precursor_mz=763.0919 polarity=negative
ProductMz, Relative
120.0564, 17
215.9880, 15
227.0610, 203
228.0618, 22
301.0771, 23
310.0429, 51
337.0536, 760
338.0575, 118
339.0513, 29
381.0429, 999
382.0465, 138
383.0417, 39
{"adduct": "[2M-H]-", "formula": "C15H15ClN4O4S", "smiles": "O=C(O)c1cc(Cl)cc(S(=O)(=O)N2CCN(c3cnccn3)CC2)c1", "instrument": "Bruker timsTOF Pro 2", "collision_energy": "40 eV", "ccs": "255.6"}
